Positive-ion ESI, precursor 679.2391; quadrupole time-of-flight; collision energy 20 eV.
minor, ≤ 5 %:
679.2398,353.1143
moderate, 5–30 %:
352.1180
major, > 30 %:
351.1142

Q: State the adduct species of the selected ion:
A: [2M+Na]+
Q: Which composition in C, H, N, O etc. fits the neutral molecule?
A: C18H20N2O2S
